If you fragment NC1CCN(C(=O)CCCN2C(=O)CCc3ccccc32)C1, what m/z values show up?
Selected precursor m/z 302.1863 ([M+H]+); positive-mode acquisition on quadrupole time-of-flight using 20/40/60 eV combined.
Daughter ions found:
30-100%: 302.187 [C17H24N3O2+], 216.102 [C13H14NO2+], 132.081 [C9H10N+], 155.118 [C8H15N2O+], 188.107 [C12H14NO+], 170.097 [C12H12N+]
5-30%: 160.076 [C10H10NO+], 174.091 [C11H12NO+], 109.076 [C6H9N2+], 148.076 [C9H10NO+], 130.065 [C9H8N+], 70.066 [C4H8N+], 117.058 [C8H7N+], 127.087 [C6H11N2O+], 87.092 [C4H11N2+], 172.111 [C12H14N+]
Ion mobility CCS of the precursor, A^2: 171.8
